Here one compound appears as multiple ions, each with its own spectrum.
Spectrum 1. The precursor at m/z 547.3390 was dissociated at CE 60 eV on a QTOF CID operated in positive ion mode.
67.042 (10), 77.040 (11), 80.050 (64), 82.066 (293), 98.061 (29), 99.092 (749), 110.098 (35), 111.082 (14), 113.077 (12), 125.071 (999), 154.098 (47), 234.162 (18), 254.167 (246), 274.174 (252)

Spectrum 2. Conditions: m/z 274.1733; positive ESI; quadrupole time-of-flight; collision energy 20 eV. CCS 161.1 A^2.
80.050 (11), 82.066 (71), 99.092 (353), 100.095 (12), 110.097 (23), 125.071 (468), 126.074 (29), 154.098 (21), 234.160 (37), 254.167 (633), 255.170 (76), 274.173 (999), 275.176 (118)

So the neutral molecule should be 273.1659 from 547.3390 as [2M+H]+; 273.1660 from 274.1733 as [M+H]+.
Determine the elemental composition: C13H21F2N3O
Product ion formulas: from the [M+H]+ precursor, 254.167 C13H21FN3O+; 234.160 C13H20N3O+; 125.071 C6H9N2O+; 99.092 C5H11N2+; 82.066 C5H8N+
Elucidated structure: O=C(NCCC1CCCC1(F)F)N1CC2CC1CN2
Exam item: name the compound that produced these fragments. (1S,4S)-N-[2-(2,2-difluorocyclopentyl)ethyl]-2,5-diazabicyclo[2.2.1]heptane-2-carboxamide
